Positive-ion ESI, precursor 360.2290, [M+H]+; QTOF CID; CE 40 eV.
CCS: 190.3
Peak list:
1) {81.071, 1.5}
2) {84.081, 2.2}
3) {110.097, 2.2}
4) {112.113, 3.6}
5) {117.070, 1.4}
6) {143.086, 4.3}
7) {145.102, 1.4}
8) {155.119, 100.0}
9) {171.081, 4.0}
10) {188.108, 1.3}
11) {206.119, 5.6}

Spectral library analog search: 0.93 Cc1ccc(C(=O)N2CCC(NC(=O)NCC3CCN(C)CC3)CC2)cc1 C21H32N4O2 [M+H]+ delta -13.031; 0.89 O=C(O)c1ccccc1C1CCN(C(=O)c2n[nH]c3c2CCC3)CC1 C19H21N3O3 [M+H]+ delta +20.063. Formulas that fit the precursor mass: C11H31FN7O3P (+2.0 ppm), C20H29N3O3 (+2.3 ppm), C19H34ClNO3 (-2.8 ppm), C18H31F2N3S (+2.9 ppm); 28 CHNOPSFCl formulas within 10 ppm. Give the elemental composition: C20H29N3O3. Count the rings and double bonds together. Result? 8. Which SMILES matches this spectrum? CN1CCCC1CCNC(=O)N1CCC(c2ccccc2C(=O)O)CC1.
